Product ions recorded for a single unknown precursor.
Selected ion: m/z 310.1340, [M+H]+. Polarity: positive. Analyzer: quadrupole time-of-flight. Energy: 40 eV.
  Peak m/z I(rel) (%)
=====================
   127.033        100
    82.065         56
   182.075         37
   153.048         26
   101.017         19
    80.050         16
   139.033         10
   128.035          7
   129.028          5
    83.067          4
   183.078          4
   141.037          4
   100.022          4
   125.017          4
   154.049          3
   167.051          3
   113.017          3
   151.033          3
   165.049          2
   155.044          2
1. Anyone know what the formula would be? C13H19N5O2S
2. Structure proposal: COCCc1noc(CN2CCN(c3nccs3)CC2)n1
